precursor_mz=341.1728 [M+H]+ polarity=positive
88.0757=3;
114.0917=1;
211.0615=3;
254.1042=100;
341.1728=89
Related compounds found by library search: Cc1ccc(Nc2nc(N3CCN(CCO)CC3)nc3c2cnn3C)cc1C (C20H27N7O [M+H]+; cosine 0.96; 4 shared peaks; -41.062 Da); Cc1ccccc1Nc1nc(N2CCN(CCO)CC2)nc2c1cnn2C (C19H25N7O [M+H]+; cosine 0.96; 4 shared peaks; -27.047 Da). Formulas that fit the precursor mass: C17H20N6O2 (+2.2 ppm), C11H22F2N6O4 (-4.5 ppm), C14H24N6O2S (-7.7 ppm), C10H25N6O5P (+9.2 ppm); 49 CHNOPSFCl formulas within 10 ppm. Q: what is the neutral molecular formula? C17H20N6O2. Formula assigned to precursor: C17H21N6O2+. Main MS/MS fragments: 254.1042 C13H12N5O+. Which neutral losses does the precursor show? C4H9NO (morpholine) to 254.1042. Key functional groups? amide, tertiary amine, nitrile, benzene ring, morpholine, pyrazole. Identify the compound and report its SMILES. N#Cc1cnn(-c2ccc(C(=O)NCCN3CCOCC3)cc2)c1N. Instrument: Bruker timsTOF Pro 2. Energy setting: 20 eV. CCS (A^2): 192.7.
